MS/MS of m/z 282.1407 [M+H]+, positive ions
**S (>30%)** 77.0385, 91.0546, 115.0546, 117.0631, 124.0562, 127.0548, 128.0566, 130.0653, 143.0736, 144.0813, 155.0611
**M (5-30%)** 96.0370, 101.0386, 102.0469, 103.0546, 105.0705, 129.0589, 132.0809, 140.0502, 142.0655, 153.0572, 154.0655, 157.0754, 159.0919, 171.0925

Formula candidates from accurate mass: C17H16FN3 (+2.1 ppm), C9H23N5OS2 (-3.5 ppm), C9H20FN5O2S (+4.4 ppm), C13H22ClF2NO (-8.4 ppm), C14H20FN3S (-9.9 ppm); 19 CHNOPSFCl formulas within 10 ppm. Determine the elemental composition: C17H16FN3. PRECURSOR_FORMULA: C17H17FN3+. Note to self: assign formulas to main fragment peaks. 157.0754 C10H9N2+, 155.0611 C10H7N2+, 154.0655 C11H8N+, 153.0572 C11H7N+, 142.0655 C10H8N+, 124.0562 C7H7FN+, 91.0546 C7H7+, 77.0385 C6H5+. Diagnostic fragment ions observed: 77.0385 = phenyl. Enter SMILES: c1cccc(F)c1NCc1c[nH]nc1-c1ccc(C)cc1. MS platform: Bruker timsTOF Pro 2. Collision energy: 60 eV. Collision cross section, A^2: 170.6.
